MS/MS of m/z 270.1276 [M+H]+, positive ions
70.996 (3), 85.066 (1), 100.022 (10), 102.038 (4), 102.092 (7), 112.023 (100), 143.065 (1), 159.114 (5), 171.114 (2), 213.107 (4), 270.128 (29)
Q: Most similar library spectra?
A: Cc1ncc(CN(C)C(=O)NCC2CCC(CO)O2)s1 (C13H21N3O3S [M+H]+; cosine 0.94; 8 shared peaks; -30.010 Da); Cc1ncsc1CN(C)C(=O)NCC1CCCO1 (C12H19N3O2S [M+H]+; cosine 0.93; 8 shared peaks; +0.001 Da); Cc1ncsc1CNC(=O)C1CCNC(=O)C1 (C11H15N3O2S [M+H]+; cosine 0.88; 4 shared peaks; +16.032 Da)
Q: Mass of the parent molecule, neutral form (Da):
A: 269.1198
Q: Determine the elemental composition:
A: C12H19N3O2S
Q: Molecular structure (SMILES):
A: Cc1ncc(CN(C)C(=O)NCC2CCCO2)s1
Q: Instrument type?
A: Bruker timsTOF Pro 2
Q: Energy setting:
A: stepped 20/40/60 eV
Q: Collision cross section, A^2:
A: 167.7
